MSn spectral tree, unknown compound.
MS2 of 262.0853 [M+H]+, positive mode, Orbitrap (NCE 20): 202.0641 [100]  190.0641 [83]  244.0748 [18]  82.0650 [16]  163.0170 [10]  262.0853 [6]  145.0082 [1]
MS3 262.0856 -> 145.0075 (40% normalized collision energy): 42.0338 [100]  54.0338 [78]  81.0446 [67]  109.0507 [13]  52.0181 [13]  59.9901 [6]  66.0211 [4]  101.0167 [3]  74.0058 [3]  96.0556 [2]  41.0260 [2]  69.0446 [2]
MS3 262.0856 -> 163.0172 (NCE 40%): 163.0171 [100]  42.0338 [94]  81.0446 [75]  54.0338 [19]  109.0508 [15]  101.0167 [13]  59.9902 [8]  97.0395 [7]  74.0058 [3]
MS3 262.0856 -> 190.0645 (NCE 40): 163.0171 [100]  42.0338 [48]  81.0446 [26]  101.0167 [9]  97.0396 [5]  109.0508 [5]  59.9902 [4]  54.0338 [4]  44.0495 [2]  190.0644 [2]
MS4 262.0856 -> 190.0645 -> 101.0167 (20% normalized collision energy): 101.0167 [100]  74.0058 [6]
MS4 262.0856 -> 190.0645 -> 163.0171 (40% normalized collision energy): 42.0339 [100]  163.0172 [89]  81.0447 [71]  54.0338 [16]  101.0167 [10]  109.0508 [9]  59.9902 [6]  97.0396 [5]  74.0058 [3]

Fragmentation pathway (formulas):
C9H16N3O4S+ -(C5H11NO2)-> C4H5N2O2S+
C9H16N3O4S+ -(C3H4O2)-> C6H12N3O2S+ -(C3H7NO2)-> C3H5N2S+
Question: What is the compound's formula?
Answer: C9H15N3O4S
Question: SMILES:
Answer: CCN(CCC(=O)O)S(=O)(=O)c1cn(C)cn1
